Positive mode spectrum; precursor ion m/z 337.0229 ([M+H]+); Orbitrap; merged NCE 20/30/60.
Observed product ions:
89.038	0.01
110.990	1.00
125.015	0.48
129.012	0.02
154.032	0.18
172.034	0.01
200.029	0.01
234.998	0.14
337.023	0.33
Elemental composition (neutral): C15H13ClN2OS2
Compound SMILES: O=C(c1cccs1)N1CCN=C1SCc1ccccc1Cl
